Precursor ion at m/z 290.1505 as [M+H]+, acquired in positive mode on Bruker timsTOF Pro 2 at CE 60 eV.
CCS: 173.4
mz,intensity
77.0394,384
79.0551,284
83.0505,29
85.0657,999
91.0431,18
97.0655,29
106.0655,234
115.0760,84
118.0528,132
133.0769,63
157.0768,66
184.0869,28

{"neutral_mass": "289.1426", "fragments": "85.0657 C5H9O+; 79.0551 C6H7+; 77.0394 C6H5+", "formula": "C15H19N3O3", "rdbe": "8", "smiles": "c1cc(CC)cc(-c2noc(C3(OC)CCOCC3)n2)n1"}
